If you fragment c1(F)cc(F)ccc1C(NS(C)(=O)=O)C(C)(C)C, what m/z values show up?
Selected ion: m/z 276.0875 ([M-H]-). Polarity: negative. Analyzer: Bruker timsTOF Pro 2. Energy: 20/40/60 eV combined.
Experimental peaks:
63.963	19	O2S-
73.009	14	C6H-
78.986	61	CH3O2S-
93.015	80	C6H2F-
113.021	63	C6H3F2-
203.993	5	C7H4F2NO2S-
219.017	68	C8H7F2NO2S-
276.088	100	C12H16F2NO2S-
CCS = 158.2
